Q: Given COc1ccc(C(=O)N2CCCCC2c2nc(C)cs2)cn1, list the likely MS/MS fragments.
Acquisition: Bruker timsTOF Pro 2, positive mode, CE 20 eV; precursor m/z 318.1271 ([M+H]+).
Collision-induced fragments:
strong (>30%): 318.1279 [C16H20N3O2S+] 136.0402 [C7H6NO2+]
medium (5-30%): 205.0981 [C11H13N2O2+] 219.1134 [C12H15N2O2+]
weak (<5%): 166.0694 [C9H12NS+]
